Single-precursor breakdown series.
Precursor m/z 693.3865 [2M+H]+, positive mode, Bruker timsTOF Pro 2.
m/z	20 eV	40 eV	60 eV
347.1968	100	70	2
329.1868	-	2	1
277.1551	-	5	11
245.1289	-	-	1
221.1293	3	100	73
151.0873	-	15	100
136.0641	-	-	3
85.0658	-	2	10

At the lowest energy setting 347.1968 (C19H27N2O4+) is the base peak; at the highest, 151.0873 (C8H11N2O+) is.
- For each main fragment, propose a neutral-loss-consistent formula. 347.1968 C19H27N2O4+; 277.1551 C15H21N2O3+; 221.1293 C12H17N2O2+; 151.0873 C8H11N2O+
- Elemental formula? C19H26N2O4
- What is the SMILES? CN1C(=O)C(C)(C)COc2ccc(NC(=O)CC3CCCCO3)cc21
